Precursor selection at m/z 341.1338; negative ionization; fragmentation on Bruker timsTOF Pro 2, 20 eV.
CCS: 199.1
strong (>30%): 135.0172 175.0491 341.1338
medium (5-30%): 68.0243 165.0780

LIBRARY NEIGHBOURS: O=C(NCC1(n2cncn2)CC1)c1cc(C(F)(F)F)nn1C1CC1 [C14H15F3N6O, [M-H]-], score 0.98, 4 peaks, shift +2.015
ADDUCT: [M-H]-
NEUTRAL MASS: 342.1416
FORMULA: C14H17F3N6O
PRECURSOR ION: C14H16F3N6O-
FRAGMENTS: 175.0491 C7H6F3N2-, 165.0780 C7H9N4O-, 135.0172 C4H2F3N2-, 68.0243 C2H2N3-
RDBE: 8
NAME: 1-cyclopropyl-N-[3-(1H-1,2,4-triazol-1-yl)butan-2-yl]-3-(trifluoromethyl)-1H-pyrazole-5-carboxamide
SMILES: CC(NC(=O)c1cc(C(F)(F)F)nn1C1CC1)C(C)n1cncn1
